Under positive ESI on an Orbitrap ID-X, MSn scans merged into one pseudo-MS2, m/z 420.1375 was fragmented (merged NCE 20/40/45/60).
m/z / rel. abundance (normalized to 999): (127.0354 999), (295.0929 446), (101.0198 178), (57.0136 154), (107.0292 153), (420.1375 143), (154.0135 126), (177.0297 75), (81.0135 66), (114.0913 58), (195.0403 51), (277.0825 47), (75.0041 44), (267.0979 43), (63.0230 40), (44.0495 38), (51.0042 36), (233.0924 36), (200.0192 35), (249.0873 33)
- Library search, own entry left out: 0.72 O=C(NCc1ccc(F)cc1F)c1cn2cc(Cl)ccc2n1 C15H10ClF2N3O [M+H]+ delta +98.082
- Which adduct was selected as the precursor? [M+H]+
- Formula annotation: C20H19F2N3O5
- Give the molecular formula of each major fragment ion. 233.0924 C12H13N2O3+, 195.0403 C8H7N2O4+, 177.0297 C8H5N2O3+, 127.0354 C7H5F2+, 114.0913 C6H12NO+, 107.0292 C7H4F+, 63.0230 C5H3+, 44.0495 C2H6N+
- Identify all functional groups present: amide, lactam, benzene ring, pyridine, aryl fluoride
- What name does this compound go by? Dolutegravir
- Give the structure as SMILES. CC1CCOC2Cn3cc(C(=O)NCc4ccc(F)cc4F)c(=O)c(O)c3C(=O)N12
